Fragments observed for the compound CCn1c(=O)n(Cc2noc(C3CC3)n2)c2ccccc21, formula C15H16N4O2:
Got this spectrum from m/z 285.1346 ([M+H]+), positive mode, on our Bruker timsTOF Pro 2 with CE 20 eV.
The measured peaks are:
175.0875 100 C10H11N2O+
217.1093 27 C11H13N4O+
218.1067 3
285.1357 11 C15H17N4O2+
